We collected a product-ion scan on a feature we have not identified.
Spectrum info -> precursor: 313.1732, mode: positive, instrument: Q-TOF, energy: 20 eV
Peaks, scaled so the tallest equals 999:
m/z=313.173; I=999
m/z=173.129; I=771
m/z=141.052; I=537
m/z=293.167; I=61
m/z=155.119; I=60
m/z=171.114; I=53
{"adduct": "[M+H]+", "formula": "C16H22F2N2O2", "groups": "carboxylic acid; tertiary amine; benzene ring; piperazine; aryl fluoride", "smiles": "c1cc(F)cc(F)c1C(C)N1CCN(CCCC(=O)O)CC1"}
